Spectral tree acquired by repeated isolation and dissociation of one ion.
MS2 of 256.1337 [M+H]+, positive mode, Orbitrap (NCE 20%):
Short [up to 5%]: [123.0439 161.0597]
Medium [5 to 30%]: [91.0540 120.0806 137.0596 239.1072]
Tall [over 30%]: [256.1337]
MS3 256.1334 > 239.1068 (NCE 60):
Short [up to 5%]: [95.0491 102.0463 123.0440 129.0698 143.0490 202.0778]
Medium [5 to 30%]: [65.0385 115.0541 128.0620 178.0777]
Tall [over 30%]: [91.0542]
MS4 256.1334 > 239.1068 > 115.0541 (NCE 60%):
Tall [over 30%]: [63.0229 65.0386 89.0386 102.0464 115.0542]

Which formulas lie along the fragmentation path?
C16H18NO2+ -(H3N)-> C16H15O2+ -(C7H8O2)-> C9H7+
Question: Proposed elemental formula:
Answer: C16H17NO2
Question: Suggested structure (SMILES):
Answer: Oc1cc2c(cc1O)C(c1ccccc1)CNCC2
